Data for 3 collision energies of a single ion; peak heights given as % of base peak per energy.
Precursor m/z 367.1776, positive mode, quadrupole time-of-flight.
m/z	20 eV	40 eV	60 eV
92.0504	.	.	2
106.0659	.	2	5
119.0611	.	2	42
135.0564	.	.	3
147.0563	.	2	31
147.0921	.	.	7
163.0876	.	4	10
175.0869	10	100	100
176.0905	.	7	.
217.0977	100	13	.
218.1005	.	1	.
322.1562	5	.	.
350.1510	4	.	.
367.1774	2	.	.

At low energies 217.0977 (C12H13N2O2+) dominates the spectrum; 175.0869 (C10H11N2O+) does so at high energies.
1. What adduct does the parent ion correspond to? [M+H]+
2. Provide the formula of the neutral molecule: C20H22N4O3
3. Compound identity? N-[carbamoyl(phenyl)methyl]-3-(3-ethyl-2-oxo-2,3-dihydro-1H-1,3-benzodiazol-1-yl)propanamide
4. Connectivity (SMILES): CCn1c(=O)n(CCC(=O)NC(C(N)=O)c2ccccc2)c2ccccc21
